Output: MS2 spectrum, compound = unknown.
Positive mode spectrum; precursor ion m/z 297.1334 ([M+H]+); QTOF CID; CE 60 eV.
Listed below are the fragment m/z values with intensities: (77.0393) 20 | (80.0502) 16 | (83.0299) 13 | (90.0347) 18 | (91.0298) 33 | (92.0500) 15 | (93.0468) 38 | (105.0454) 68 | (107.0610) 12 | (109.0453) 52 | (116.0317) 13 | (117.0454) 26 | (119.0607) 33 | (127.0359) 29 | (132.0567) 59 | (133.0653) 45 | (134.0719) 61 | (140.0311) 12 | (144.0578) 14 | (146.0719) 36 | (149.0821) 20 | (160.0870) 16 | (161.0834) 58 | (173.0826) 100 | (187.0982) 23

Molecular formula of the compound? C14H15F3N4
Best-matching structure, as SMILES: C(#N)c1c(N2CC3CCC3(C(F)(F)F)C2)nnc(C)c1C
